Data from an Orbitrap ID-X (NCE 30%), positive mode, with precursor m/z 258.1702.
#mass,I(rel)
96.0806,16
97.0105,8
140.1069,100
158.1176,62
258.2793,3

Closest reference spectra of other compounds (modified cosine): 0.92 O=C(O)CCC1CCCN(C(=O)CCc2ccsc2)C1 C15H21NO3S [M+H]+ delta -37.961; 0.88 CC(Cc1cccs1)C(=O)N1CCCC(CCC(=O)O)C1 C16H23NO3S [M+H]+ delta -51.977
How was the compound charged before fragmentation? [M+H]+
Formula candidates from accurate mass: C13H23NO4 (+0.8 ppm), C14H19N5 (-4.4 ppm)
Chemical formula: C13H23NO4
Annotated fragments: 158.1176 C8H16NO2+; 140.1069 C8H14NO+; 96.0806 C6H10N+
Annotation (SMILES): C1C(CCC(=O)O)CCCN1C(=O)OC(C)(C)C
